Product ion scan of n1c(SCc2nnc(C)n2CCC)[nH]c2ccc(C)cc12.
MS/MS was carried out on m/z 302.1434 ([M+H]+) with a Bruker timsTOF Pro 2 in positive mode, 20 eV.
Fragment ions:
126.103 : 36 <C6H12N3+>, 133.076 : 171 <C8H9N2+>, 138.103 : 965 <C7H12N3+>, 140.119 : 33 <C7H14N3+>, 165.049 : 28 <C8H9N2S+>, 170.075 : 128 <C7H12N3S+>, 269.164 : 372, 302.144 : 1000 <C15H20N5S+>
